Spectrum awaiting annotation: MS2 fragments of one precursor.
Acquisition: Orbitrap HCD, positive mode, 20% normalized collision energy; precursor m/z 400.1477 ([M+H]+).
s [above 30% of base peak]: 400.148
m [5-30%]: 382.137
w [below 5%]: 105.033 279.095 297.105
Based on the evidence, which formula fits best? C24H21N3OS
Annotated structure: CCc1nc(-c2cccc(C)c2)c(-c2ccnc(NC(=O)c3ccccc3)c2)s1
